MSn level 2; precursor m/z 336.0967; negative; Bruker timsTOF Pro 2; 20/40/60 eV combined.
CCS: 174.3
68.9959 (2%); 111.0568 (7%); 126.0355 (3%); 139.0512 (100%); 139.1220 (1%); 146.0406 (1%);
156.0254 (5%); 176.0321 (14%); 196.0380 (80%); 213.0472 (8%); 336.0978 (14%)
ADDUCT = [M-H]-
NEUTRAL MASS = 337.1038
CANDIDATE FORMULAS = C16H14F3N3O2 (+0.5 ppm), C14H19F3NO3P (-4.4 ppm), C10H19N5O6S (-4.8 ppm), C9H20FNO11 (+5.7 ppm), C11H17F2N5O3S (+5.8 ppm); 72 CHNOPSFCl formulas within 10 ppm
FORMULA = C16H14F3N3O2
PRECURSOR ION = C16H13F3N3O2-
FRAGMENTS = 213.0472 C12H6FN2O-; 196.0380 C10H5F3N-; 176.0321 C10H4F2N-; 156.0254 C10H3FN-; 139.0512 C6H7N2O2-; 111.0568 C5H7N2O-
SMILES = O=C(CNC(=O)c1cnc2ccccc2c1C(F)(F)F)NC1CC1
NAME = N-cyclopropyl-2-{[4-(trifluoromethyl)quinolin-3-yl]formamido}acetamide
